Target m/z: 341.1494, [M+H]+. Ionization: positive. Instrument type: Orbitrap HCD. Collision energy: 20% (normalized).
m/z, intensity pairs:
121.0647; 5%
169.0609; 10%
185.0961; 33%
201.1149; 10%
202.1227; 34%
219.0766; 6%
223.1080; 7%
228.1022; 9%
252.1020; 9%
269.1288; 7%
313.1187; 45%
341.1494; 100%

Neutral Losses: C2H4 (ethylene) to 313.1187
Formula: C19H20N2O4
Smiles: CCOc1nc(C(=O)N2CCCC3(C=Cc4ccccc4O3)C2)co1
